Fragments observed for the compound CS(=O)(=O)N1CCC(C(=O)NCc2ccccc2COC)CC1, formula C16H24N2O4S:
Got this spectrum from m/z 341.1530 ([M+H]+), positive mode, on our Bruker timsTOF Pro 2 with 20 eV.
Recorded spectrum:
HIGH (over 30%) | 120.0815 [C8H10N+] 309.1276 [C15H21N2O3S+]
MID (5 to 30%) | 105.0704 [C8H9+] 162.0594 [C6H12NO2S+] 190.0542 [C7H12NO3S+] 311.1262
LOW (up to 5%) | 189.0704
Collision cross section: 173.3
